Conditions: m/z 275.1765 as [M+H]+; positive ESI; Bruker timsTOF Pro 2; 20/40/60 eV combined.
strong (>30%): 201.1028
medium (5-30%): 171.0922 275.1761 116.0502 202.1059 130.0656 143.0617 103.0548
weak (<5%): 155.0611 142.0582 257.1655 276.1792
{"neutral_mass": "274.1681", "precursor_ion": "C16H23N2O2+", "fragments": "257.1655 C16H21N2O+, 201.1028 C12H13N2O+, 171.0922 C11H11N2+, 155.0611 C10H7N2+, 143.0617 C9H7N2+, 130.0656 C9H8N+, 116.0502 C8H6N+, 103.0548 C8H7+", "formula": "C16H22N2O2", "groups": "alcohol, tertiary amine, nitrile, benzene ring, morpholine", "smiles": "CC(C)(O)CCN1CCOC(c2cccc(C#N)c2)C1", "name": "3-[4-(3-hydroxy-3-methylbutyl)morpholin-2-yl]benzonitrile"}
